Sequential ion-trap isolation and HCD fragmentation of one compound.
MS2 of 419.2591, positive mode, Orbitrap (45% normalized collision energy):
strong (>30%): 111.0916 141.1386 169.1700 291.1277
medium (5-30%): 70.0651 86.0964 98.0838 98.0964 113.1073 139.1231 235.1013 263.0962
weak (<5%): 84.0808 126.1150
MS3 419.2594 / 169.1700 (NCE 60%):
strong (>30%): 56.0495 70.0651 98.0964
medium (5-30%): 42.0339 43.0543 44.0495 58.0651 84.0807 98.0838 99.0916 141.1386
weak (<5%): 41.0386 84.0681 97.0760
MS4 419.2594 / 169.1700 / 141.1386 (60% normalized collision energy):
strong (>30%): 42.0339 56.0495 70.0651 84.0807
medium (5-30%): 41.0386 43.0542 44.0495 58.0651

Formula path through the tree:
C21H35N6OS+, minus C11H14N4OS gives C10H21N2+, minus C2H4 gives C8H17N2+
1. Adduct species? [M+H]+
2. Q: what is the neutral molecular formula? C21H34N6OS
3. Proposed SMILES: CC(C)N1CCN(CCCN2CCN(Cc3nc(-c4cccs4)no3)CC2)CC1
